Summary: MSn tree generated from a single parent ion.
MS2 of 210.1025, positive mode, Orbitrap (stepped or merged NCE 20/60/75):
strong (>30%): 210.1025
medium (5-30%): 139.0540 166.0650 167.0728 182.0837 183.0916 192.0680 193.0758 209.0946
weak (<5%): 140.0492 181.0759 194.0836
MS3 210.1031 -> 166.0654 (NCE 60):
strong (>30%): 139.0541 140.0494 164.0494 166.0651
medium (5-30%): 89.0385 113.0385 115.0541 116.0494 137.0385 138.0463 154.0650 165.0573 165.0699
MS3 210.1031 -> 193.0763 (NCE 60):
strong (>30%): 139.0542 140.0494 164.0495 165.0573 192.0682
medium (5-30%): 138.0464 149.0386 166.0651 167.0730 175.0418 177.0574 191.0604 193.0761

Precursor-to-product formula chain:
C13H12N3+ -(CH4N2)-> C12H8N+
C13H12N3+ -(H3N)-> C13H9N2+
Adduct	[M+H]+
Formula	C13H11N3
Smiles	Nc1ccc2cc3ccc(N)cc3nc2c1
Name	Proflavine
